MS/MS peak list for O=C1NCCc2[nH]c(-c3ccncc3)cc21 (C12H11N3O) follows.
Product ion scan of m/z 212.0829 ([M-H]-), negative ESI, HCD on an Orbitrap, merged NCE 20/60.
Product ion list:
41.998;20 = CNO-
156.069;3 = C10H8N2-
210.066;2
212.082;100 = C12H10N3O-
